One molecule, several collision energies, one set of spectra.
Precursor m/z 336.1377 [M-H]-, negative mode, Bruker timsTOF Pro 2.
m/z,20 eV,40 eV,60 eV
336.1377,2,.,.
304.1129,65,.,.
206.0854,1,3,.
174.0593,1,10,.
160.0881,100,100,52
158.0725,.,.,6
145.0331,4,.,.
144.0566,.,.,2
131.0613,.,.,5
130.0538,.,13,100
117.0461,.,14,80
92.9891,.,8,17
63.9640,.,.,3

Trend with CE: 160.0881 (C9H10N3-) dominant early, 130.0538 (C8H6N2-) dominant late.
1. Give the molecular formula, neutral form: C16H23N3O3S
2. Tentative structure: C1CCC(CS(=O)(=O)N(C)Cc2nc3ccccc3[nH]2)(OC)C1
